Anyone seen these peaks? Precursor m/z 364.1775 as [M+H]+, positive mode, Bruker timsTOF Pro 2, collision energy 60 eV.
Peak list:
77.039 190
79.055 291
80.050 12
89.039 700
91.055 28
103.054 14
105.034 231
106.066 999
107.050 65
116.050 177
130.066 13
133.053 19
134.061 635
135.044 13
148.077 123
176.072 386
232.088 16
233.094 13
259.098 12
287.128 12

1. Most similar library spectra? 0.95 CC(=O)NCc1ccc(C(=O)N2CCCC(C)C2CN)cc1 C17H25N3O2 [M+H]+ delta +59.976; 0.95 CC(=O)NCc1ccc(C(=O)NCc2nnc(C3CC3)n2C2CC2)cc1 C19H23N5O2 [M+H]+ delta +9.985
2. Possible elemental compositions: C16H30Cl2F3N (-1.4 ppm), C20H21N5O2 (+1.9 ppm), C14H28F3NO4S (+3.1 ppm), C10H27FN5O6P (+5.3 ppm), C12H28F3N5S2 (-9.9 ppm); 57 CHNOPSFCl formulas within 10 ppm
3. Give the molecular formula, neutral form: C20H21N5O2
4. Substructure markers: 105.034 = benzoyl, 91.055 = benzyl/tropylium, 77.039 = phenyl
5. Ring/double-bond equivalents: 13
6. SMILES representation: CCc1n[nH]c(-c2ccccc2NC(=O)c2ccc(CNC(C)=O)cc2)n1
